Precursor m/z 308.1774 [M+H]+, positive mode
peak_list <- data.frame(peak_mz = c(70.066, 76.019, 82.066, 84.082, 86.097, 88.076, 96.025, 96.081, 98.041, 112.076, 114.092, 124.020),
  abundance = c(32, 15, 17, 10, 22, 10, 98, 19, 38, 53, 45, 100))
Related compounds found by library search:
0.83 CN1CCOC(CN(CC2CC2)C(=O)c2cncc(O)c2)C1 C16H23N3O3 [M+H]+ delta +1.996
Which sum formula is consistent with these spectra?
C16H22FN3O2
Annotate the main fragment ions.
124.020 C6H3FNO+, 114.092 C6H12NO+, 112.076 C6H10NO+, 98.041 C5H5FN+, 96.025 C5H3FN+
Putative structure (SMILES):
CN1CCOC(CN(CC2CC2)C(=O)c2ccncc2F)C1
Instrument:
Bruker timsTOF Pro 2
Which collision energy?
60 eV
Collision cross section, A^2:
177.0
